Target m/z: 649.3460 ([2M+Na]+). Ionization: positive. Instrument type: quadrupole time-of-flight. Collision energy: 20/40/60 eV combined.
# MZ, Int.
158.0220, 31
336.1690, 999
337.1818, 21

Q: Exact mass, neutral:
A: 313.1790
Q: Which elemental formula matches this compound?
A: C18H23N3O2
Q: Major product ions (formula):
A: 336.1690 C18H23N3NaO2+; 158.0220 C7H5NNaO2+
Q: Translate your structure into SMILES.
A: O=C(Cn1ccccc1=O)NCCN(CC)c1ccccc1C
Q: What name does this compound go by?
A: N-{2-[ethyl(2-methylphenyl)amino]ethyl}-2-(2-oxo-1,2-dihydropyridin-1-yl)acetamide
